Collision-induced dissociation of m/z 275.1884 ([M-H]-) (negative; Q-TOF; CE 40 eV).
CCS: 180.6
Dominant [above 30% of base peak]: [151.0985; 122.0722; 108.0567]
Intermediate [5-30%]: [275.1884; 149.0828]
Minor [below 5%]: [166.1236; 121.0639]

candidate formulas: C15H24N4O (+2.4 ppm), C13H29N2O2P (-3.6 ppm), C15H32S2 (+4.1 ppm); 8 CHNOPSFCl formulas within 10 ppm
formula: C15H24N4O
fragments: 151.0985 C7H11N4-; 149.0828 C7H9N4-; 122.0722 C6H8N3-; 108.0567 C5H6N3-
groups: amide, pyrrolidine
smiles: Cc1nc(C2CCN(C(=O)C3CC3CC(C)C)C2)n[nH]1
name: rac-5-methyl-3-{1-[(1R,2R)-2-(2-methylpropyl)cyclopropanecarbonyl]pyrrolidin-3-yl}-1H-1,2,4-triazole
